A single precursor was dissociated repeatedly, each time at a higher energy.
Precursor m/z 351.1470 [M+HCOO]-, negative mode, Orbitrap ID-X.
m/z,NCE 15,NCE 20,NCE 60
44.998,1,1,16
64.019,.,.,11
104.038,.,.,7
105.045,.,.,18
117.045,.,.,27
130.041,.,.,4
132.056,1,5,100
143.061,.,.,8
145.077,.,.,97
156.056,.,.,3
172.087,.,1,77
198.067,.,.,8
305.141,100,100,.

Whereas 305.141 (C18H17N4O-) is the most intense fragment under gentle conditions, 132.056 (C7H6N3-) prevails under harsh ones.
Give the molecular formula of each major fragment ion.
305.141 C18H17N4O-, 172.087 C10H10N3-, 145.077 C9H9N2-, 132.056 C7H6N3-, 117.045 C7H5N2-, 105.045 C6H5N2-, 64.019 C4H2N-
Molecular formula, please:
C18H18N4O
SMILES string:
Cc1cc(NC2CCC(=O)NC2c2ccccc2)ncc1C#N
